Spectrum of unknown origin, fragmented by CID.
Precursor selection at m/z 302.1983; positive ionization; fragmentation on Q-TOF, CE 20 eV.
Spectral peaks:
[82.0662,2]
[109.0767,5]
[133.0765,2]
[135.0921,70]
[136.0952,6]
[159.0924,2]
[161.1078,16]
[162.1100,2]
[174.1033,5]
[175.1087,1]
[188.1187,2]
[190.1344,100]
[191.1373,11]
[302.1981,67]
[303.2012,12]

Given [M+H]+, one obtains M = 302.1983 - 1.0073 = 301.1910 Da.
Formula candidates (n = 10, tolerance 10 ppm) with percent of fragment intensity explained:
C13H24FN5O2 -1.3 ppm, 40%
C16H23N5O +2.5 ppm, 87%
C14H28N3O2P -3.0 ppm, 33%
In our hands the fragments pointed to C16H23N5O: +2.5 ppm, RDBE 8.
Diagnostic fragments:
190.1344 C11H16N3+, loss of C5H8N2O
174.1033 C10H12N3+, loss of C6H12N2O
161.1078 C10H13N2+, loss of C6H11N3O
135.0921 C8H11N2+, loss of C8H13N3O
109.0767 C6H9N2+, loss of C10H15N3O
Proposed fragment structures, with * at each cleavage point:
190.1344 *CN1CCN(c2cc(C)ccn2)CC1
174.1033 *N1CCN(c2cc(C)ccn2)CC1
161.1078 *CCN(CC*)c1cc(C)ccn1
109.0767 *N(*)c1cc(C)ccn1
The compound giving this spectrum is 1-(4-methylpyridin-2-yl)-4-[(5-propyl-1,2,4-oxadiazol-3-yl)methyl]piperazine, C16H23N5O, SMILES CCCc1nc(CN2CCN(c3cc(C)ccn3)CC2)no1.
